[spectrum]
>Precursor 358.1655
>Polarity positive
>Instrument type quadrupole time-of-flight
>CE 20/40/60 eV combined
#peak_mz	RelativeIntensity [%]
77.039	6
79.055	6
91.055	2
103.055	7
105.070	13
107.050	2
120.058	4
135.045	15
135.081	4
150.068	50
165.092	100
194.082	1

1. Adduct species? [M+H]+
2. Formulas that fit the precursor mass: C20H23NO5 (+1.7 ppm), C13H23F4N5S (-7.9 ppm), C15H27Cl2F2N3 (+9.0 ppm), C16H25FN3O3P (-9.9 ppm); 58 CHNOPSFCl formulas within 10 ppm
3. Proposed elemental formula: C20H23NO5
4. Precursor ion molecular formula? C20H24NO5+
5. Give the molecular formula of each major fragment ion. 165.092 C10H13O2+; 150.068 C9H10O2+; 135.045 C8H7O2+; 105.070 C8H9+; 103.055 C8H7+
6. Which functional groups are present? carboxylic acid; amide; methoxy; benzene ring
7. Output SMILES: COc1ccc(OC)c(C(C)NC(=O)CCc2ccc(C(=O)O)cc2)c1
8. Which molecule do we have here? 4-(2-{[1-(2,5-dimethoxyphenyl)ethyl]carbamoyl}ethyl)benzoic acid
